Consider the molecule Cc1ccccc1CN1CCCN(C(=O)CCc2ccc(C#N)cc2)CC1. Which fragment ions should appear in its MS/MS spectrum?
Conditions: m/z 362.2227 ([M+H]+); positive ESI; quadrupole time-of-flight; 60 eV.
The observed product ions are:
105.0701;100[C8H9+] 77.0386;21[C6H5+] 79.0543;19[C6H7+] 103.0546;14[C8H7+]
Collision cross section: 184.2
